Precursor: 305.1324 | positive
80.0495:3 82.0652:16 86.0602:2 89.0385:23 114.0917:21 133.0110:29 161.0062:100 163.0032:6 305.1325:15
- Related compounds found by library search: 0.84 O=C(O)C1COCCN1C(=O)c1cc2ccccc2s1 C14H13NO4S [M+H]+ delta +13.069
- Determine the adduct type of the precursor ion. [M+H]+
- Best-fit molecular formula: C16H20N2O2S
- Annotate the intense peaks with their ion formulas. 161.0062 C9H5OS+; 133.0110 C8H5S+; 114.0917 C6H12NO+
- What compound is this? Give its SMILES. CON1CCC(N(C)C(=O)c2csc3ccccc23)CC1
- Instrument: Bruker timsTOF Pro 2
- Collision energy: stepped 20/40/60 eV
- Collision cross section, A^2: 169.9
